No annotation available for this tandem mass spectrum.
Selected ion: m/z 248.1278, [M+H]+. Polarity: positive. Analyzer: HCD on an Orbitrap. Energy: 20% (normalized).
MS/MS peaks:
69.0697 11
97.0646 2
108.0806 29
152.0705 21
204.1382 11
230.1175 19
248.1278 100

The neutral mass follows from [M+H]+ as 248.1278 - 1.0073 = 247.1205 Da.
The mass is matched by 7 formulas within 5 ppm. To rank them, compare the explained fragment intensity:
C14H17NO3 -1.3 ppm, 100%
C8H18N5O2P +2.9 ppm, 68%
C7H14FN7O2 +4.9 ppm, 68%
C7H17N7OS -4.1 ppm, 66%
Best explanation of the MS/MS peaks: C14H17NO3 (-1.3 ppm, RDBE 7).
Annotated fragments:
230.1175 C14H16NO2+, loss of water (H2O)
204.1382 C13H18NO+, loss of carbon dioxide (CO2)
152.0705 C8H10NO2+, loss of C6H8O
108.0806 C7H10N+, loss of C7H8O3
69.0697 C5H9+, loss of C9H9NO3
Substructure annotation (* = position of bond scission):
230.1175 *C(=O)c1ccc(NC(=O)C2CCCC2)cc1C
204.1382 *c1ccc(NC(=O)C2CCCC2)cc1C
152.0705 *Nc1ccc(C(=O)O)c(C)c1
108.0806 *Nc1ccc(*)c(C)c1
This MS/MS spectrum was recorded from Cc1cc(NC(=O)C2CCCC2)ccc1C(=O)O, which has the formula C14H17NO3.
